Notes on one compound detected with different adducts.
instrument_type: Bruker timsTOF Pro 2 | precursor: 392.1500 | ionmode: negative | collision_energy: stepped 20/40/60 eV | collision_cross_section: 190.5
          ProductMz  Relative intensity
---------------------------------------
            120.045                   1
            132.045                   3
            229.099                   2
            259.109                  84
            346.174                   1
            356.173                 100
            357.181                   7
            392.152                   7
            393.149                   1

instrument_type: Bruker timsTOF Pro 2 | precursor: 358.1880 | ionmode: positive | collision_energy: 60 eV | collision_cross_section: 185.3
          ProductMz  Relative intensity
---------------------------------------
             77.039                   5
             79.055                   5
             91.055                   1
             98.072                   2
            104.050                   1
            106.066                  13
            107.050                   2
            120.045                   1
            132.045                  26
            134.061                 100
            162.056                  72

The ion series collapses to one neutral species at 357.1806 from 392.1500 as [M+Cl]-, 357.1807 from 358.1880 as [M+H]+.
What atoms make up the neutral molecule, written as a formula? C18H23N5O3. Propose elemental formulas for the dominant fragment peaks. from the [M+Cl]- precursor, 357.181 C18H23N5O3-; 356.173 C18H22N5O3-; 259.109 C14H15N2O3-. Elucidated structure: Cn1cnnc1CC1(O)CCCN(Cc2ccc3c(c2)NC(=O)CO3)C1.
